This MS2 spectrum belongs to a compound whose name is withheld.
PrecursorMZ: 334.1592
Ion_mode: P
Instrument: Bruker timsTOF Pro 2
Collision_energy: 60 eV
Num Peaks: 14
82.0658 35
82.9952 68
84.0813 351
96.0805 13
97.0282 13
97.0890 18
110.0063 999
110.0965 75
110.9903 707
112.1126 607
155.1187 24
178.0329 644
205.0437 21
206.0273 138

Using [M+H]+, the arithmetic 334.1592 - 1.0073 gives 333.1519 Da for M.
The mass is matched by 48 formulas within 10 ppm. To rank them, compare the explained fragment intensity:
C17H23N3O2S +2.5 ppm, 94%
C10H20FN9OS +7.1 ppm, 93%
C12H24ClN7S +5.0 ppm, 77%
Tied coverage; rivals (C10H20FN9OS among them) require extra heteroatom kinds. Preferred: C17H23N3O2S, +2.5 ppm, RDBE 8.
Key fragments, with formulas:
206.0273 C10H8NO2S+, loss of C7H16N2
178.0329 C9H8NOS+, loss of C8H16N2O
112.1126 C7H14N+, loss of C10H10N2O2S
110.0965 C7H12N+, loss of C10H12N2O2S
84.0813 C5H10N+, loss of C12H14N2O2S; tetrahydropyridinium (piperidine type)
82.9952 C4H3S+, loss of C13H21N3O2
82.0658 C5H8N+, loss of C12H16N2O2S
Bond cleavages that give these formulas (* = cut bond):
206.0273 *C(=O)Cc1nc(-c2ccsc2)oc1C
178.0329 *Cc1nc(-c2ccsc2)oc1C
112.1126 *C1CCN(CC)CC1
110.0965 *C1CCN(CC)CC1
The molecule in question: N-(1-ethylpiperidin-4-yl)-2-[5-methyl-2-(thiophen-3-yl)-1,3-oxazol-4-yl]acetamide (C17H23N3O2S), SMILES CCN1CCC(NC(=O)Cc2nc(-c3ccsc3)oc2C)CC1.
